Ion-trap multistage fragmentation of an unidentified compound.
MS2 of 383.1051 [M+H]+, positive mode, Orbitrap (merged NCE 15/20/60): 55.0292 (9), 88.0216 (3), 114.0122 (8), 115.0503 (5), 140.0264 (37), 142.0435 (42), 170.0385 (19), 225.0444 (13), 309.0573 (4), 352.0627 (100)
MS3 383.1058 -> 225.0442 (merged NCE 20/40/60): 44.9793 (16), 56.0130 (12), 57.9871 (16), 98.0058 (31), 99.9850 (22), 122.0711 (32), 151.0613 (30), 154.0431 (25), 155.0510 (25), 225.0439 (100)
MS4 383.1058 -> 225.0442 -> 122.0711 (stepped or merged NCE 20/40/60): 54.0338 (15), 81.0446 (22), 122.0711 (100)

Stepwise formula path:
C15H20ClN6O2S+ -(C7H11ClN2)-> C8H9N4O2S+
Based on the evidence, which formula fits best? C15H19ClN6O2S
Propose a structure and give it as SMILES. CCn1c(CNc2cccc(Cl)c2)nnc1SCC(=O)NC(=O)NC
Name: N-[({5-[(3-chloroanilino)methyl]-4-ethyl-4H-1,2,4-triazol-3-yl}sulfanyl)acetyl]-N'-methylurea
